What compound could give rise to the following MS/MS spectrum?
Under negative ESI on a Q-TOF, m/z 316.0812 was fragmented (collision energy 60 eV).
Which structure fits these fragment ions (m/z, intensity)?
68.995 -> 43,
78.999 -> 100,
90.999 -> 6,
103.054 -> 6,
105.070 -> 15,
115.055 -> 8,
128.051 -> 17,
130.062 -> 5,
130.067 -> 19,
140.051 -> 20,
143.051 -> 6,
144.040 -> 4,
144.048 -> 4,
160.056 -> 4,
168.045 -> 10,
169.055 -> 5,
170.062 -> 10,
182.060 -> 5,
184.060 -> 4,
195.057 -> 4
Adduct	[M-H]-
Formula	C14H14F3NO4
Smiles	O=C(O)C1Cc2ccccc2CN1C(=O)COCC(F)(F)F
